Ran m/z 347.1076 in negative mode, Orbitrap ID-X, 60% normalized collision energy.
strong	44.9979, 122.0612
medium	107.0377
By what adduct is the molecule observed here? [M+HCOO]-
Give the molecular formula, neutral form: C16H18N2O2S
2D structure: COc1cccc(NC(=O)NCC2(c3cccs3)CC2)c1
